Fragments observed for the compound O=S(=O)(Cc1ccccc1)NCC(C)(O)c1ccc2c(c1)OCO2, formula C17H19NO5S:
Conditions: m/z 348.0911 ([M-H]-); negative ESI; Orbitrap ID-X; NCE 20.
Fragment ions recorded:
strong (>30%): 348.090 [C17H18NO5S-]
medium (5-30%): 170.027 [C7H8NO2S-] 63.962 [O2S-] 226.053 [C10H12NO3S-]
weak (<5%): 155.016 [C7H7O2S-]
